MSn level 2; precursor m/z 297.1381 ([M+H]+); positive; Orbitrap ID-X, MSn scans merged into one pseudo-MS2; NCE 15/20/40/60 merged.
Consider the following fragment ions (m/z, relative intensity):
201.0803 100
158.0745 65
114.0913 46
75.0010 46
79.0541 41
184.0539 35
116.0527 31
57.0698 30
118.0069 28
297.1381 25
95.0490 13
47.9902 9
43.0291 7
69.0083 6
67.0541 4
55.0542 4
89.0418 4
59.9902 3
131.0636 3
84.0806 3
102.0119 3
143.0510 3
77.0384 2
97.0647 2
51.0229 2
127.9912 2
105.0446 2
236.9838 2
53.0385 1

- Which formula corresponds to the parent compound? C13H20N4O2S
- 2D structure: CC(C)(C)c1nsc(NC(=O)NC2C=CC(CO)C2)n1
- Compound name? 3-(3-tert-butyl-1,2,4-thiadiazol-5-yl)-1-[(1S,4R)-4-(hydroxymethyl)cyclopent-2-en-1-yl]urea
